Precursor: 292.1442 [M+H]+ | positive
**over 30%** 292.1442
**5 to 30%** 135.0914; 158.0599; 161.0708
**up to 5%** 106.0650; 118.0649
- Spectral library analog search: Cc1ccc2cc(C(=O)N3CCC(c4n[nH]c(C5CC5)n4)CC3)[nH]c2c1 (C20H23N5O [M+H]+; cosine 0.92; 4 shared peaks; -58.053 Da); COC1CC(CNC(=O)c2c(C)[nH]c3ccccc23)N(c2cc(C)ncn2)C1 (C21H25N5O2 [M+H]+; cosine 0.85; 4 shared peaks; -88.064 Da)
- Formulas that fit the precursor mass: C18H17N3O (-0.8 ppm), C10H19ClFN7 (-1.8 ppm), C15H18FN3O2 (-4.7 ppm); 9 CHNOPSFCl formulas within 5 ppm
- What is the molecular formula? C18H17N3O
- Functional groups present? amide, benzene ring, pyridine, indole
- Compound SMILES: O=C(c1cc2cccc(C)c2[nH]1)N1CCc2ncccc2C1
- Instrument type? Orbitrap ID-X
- Which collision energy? NCE 20%
